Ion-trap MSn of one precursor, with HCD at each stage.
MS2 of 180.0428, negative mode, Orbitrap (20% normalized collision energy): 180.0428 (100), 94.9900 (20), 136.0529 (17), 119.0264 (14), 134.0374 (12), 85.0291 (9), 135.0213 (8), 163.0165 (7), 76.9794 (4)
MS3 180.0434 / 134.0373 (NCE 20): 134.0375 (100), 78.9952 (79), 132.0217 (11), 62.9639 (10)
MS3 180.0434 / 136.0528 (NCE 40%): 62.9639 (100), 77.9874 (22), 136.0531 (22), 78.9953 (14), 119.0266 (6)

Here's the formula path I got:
C5H11NO4P-, minus CH2O2 gives C4H9NO2P-
C5H11NO4P-, minus CO2 gives C4H11NO2P-
adduct	[M-H]-
formula	C5H12NO4P
class	Carboxylic acids and derivatives / Amino acids, peptides, and analogues
np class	Amino acids and Peptides > Small peptides
smiles	CP(=O)(O)CCC(N)C(=O)O
name	Phosphinothricin
reported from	Streptomyces hygroscopicus, Streptomyces viridochromogenes
